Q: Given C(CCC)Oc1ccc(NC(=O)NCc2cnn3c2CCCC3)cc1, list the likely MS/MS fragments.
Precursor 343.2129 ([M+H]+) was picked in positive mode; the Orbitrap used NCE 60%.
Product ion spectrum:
81.0443|4; 107.0600|11; 123.0914|26; 135.0914|100; 178.0975|11
